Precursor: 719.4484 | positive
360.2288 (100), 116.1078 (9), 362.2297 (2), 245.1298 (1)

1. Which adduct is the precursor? [2M+H]+
2. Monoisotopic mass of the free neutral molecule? 359.2209
3. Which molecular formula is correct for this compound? C20H29N3O3
4. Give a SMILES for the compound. Cc1ccc(C(=O)N2CCC(NC(=O)N3CCCC(C)(O)C3)CC2)cc1
5. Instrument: Bruker timsTOF Pro 2
6. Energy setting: 20 eV
7. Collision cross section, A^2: 277.6
